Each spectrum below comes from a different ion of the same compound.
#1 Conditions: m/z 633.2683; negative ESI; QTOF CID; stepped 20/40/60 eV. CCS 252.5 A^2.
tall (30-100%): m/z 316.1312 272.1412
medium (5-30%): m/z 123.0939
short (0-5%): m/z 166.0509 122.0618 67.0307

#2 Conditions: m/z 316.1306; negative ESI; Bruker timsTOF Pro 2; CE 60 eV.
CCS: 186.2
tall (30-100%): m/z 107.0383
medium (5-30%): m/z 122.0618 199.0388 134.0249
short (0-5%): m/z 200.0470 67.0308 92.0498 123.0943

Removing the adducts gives 317.1378 from 633.2683 as [2M-H]-, 317.1379 from 316.1306 as [M-H]-.
FORMULA	C16H19N3O4
FRAGMENTS	from the [M-H]- precursor, 200.0470 C10H6N3O2-, 134.0249 C7H4NO2-, 122.0618 C7H8NO-, 107.0383 C6H5NO-, 67.0308 C3H3N2-
SMILES	O=C(Nc1ccc(C(=O)O)c(OC)c1)c1cnn(C(C)(C)C)c1
